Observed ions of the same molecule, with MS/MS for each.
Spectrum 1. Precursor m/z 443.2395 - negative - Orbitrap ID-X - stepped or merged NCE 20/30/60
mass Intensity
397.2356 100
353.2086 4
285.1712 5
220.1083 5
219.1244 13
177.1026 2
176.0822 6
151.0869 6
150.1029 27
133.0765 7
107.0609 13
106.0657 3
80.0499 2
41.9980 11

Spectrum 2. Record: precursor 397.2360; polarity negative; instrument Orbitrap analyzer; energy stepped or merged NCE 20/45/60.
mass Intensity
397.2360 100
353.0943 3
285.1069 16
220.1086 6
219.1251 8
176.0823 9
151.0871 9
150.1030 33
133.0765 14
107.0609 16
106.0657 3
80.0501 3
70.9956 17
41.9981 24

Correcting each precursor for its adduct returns 398.2413 from 443.2395 as [M+HCOO]-, 398.2433 from 397.2360 as [M-H]-.
Q: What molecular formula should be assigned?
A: C21H30N6O2
Q: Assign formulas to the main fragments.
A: from the [M-H]- precursor, 176.0823 C9H10N3O-, 150.1030 C8H12N3-, 133.0765 C8H9N2-, 107.0609 C6H7N2-, 41.9981 CNO-
Q: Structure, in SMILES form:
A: Cc1cc(N2CCN(C(=O)c3n[nH]c4c3CC(C)OC4C)CC2)nc(C(C)C)n1
